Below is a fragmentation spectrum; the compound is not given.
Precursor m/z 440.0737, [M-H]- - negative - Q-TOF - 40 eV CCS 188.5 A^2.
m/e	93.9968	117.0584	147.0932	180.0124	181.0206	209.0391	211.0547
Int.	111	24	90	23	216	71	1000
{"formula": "C21H19N3O4S2", "smiles": "C(=O)(c1ccccc1NC(=O)c1cccs1)N1CCc2ccc(S(=O)(=O)NC)cc21", "name": "N-{2-[6-(methylsulfamoyl)-2,3-dihydro-1H-indole-1-carbonyl]phenyl}thiophene-2-carboxamide"}
